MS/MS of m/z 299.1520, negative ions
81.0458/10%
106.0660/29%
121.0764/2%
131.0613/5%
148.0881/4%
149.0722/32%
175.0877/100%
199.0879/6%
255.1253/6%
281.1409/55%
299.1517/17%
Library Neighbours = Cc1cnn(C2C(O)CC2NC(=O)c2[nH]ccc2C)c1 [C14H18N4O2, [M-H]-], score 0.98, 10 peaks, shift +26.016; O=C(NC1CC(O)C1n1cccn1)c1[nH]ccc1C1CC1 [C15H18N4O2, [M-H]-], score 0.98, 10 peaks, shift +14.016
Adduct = [M-H]-
Formula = C16H20N4O2
Smiles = Cc1cnn(C2C(O)CC2NC(=O)c2[nH]ccc2C2CC2)c1
Instrument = Bruker timsTOF Pro 2
Collision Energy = stepped 20/40/60 eV
Ccs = 173.4
